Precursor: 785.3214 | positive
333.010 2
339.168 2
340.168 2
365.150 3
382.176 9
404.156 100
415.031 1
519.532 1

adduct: [2M+Na]+
formula: C19H22F3N3O2
instrument: Bruker timsTOF Pro 2
collision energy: 40 eV
ccs: 258.7
